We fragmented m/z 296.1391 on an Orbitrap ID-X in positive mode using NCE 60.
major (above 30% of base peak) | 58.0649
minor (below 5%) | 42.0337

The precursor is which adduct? [M+H]+
Exact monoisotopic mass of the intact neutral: 295.1321
Possible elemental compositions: C17H17N3O2 (-0.9 ppm), C10H17N9S (-3.2 ppm), C12H17F4N3O (+3.6 ppm), C14H18FN3O3 (-4.7 ppm); 13 CHNOPSFCl formulas within 5 ppm
Elemental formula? C17H17N3O2
What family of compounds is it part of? Quinolines and derivatives / Benzoquinolines
Structural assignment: CN(C)CC(=O)Nc1ccc2[nH]c(=O)c3ccccc3c2c1
Which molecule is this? PJ34
